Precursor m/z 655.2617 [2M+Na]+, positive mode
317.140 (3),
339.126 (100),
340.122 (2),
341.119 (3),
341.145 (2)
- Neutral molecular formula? C16H20N4OS
- Calc. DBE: 9
- Instrument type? Bruker timsTOF Pro 2
- Energy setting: 60 eV
- Collision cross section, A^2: 261.6
